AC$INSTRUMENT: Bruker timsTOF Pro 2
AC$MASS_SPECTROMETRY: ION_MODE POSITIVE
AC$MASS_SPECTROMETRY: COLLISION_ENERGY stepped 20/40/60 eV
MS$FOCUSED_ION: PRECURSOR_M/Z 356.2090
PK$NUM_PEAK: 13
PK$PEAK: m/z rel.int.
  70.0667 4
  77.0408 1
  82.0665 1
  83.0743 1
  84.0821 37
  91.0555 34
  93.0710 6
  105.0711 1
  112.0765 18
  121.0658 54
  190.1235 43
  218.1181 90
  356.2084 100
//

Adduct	[M+H]+
Fragments	218.1181 C13H16NO2+; 190.1235 C12H16NO+; 121.0658 C8H9O+
Formula	C19H25N5O2
Groups	amide; secondary amine; benzene ring; pyrrolidine
Smiles	O=C(COc1ccccc1CNC1CCc2ncnn2C1)N1CCCC1
Name	1-(pyrrolidin-1-yl)-2-{2-[({5H,6H,7H,8H-[1,2,4]triazolo[1,5-a]pyridin-6-yl}amino)methyl]phenoxy}ethan-1-one
